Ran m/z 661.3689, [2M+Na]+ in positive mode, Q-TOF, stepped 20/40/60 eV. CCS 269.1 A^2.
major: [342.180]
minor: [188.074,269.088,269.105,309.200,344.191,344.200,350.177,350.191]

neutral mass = 319.1896
formula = C17H25N3O3
rdbe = 7
smiles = c1ccc(C(=O)NCC(C)C)c(NC(=O)CN2CCOCC2)c1
name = N-(2-methylpropyl)-2-[2-(morpholin-4-yl)acetamido]benzamide
